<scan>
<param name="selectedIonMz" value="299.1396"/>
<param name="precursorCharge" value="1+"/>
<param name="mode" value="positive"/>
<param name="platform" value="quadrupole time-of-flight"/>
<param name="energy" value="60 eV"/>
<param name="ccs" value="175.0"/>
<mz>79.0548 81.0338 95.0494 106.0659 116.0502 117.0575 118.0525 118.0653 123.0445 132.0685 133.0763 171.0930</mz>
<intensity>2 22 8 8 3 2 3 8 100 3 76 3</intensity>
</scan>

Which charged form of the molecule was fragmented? [M+H]+. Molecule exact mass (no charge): 298.1317. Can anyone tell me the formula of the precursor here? C17H19N2O3+. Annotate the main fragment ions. 133.0763 C8H9N2+, 123.0445 C7H7O2+, 118.0653 C8H8N+, 95.0494 C6H7O+, 81.0338 C5H5O+. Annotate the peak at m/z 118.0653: C8H8N+. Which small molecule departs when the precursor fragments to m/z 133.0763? C9H10O3. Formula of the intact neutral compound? C17H18N2O3. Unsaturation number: 10. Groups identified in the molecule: amide, benzene ring, furan. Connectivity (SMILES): CC(=O)N1CCc2cc(NC(=O)c3cc(C)oc3C)ccc21. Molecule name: N-(1-acetyl-2,3-dihydro-1H-indol-5-yl)-2,5-dimethylfuran-3-carboxamide.
